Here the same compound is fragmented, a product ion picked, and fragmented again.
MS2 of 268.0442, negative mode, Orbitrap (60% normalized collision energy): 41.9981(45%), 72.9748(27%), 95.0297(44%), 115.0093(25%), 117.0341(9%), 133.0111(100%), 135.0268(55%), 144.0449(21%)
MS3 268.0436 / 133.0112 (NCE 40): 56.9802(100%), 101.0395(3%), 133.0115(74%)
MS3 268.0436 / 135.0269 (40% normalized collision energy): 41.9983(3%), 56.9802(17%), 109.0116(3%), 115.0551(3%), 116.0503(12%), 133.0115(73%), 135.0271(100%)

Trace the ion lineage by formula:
C12H11FNO3S-, minus C4H6FNO3 gives C8H5S-
C12H11FNO3S-, minus C4H4FNO3 gives C8H7S-
{"adduct": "[M-H]-", "formula": "C12H12FNO3S", "smiles": "O=C(O)C1CSC(Cc2ccccc2F)C(=O)N1"}
